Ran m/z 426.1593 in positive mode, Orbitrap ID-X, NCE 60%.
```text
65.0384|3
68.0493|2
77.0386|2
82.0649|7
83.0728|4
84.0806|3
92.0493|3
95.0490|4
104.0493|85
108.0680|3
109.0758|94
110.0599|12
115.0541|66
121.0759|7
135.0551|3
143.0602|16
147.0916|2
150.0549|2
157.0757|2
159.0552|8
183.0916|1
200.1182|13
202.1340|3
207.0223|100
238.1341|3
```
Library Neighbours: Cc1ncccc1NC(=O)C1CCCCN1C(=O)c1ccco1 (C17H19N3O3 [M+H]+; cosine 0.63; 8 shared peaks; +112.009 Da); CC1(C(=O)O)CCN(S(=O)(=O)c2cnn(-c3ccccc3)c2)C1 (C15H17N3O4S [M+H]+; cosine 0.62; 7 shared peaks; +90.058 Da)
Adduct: [M+H]+
Candidate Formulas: C21H23N5O3S (-0.3 ppm), C16H26F2N3O6P (-1.7 ppm), C13H22ClF6N7 (-2.2 ppm), C26H20FN3O2 (-4.5 ppm); 82 CHNOPSFCl formulas within 5 ppm
Formula: C21H23N5O3S
Groups: amide; sulfonamide; benzene ring; pyridine; piperidine; pyrazole
Smiles: Cc1ccc(NC(=O)C2CCCN(S(=O)(=O)c3cnn(-c4ccccc4)c3)C2)nc1
